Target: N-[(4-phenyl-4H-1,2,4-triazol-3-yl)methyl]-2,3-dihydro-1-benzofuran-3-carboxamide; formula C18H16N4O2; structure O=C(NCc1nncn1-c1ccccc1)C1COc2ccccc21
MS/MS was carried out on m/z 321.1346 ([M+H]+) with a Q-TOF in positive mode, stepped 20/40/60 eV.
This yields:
strong (>30%): 91.055 146.072 175.099 321.135
medium (5-30%): 77.040 104.050 119.050 131.061 158.072
weak (<5%): 119.061
Collision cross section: 172.9
